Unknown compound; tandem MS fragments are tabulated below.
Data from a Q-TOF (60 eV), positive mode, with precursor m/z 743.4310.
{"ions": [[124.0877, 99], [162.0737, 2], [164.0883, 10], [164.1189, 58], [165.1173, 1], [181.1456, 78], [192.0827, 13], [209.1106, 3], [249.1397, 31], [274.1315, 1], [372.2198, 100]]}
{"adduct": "[2M+H]+", "neutral_mass": "371.2121", "formula": "C20H26FN5O", "groups": "amide, aniline nitrogen, benzene ring, pyrrolidine, aryl fluoride", "smiles": "CC(C)(NC(=O)C1CCN(c2ccccc2F)C1)c1nnc2n1CCCC2"}
